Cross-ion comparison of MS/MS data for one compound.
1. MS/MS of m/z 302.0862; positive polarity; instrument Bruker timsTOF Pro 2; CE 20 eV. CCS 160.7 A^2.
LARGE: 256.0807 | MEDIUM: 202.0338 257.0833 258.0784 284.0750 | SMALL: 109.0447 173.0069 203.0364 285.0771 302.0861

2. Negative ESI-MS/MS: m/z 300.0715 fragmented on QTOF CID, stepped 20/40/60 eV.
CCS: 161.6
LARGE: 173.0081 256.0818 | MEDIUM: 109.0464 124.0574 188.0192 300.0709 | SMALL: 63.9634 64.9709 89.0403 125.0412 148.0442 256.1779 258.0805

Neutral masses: 301.0789 from 302.0862 as [M+H]+; 301.0788 from 300.0715 as [M-H]-.
Molecular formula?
C13H16FNO4S
Annotate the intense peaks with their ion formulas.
from the [M+H]+ precursor, 284.0750 C13H15FNO3S+, 256.0807 C12H15FNO2S+, 202.0338 C8H9FNO2S+, 173.0069 C7H6FO2S+
Can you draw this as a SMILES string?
Cc1cc(F)cc(S(=O)(=O)N2CCCC(C(=O)O)C2)c1
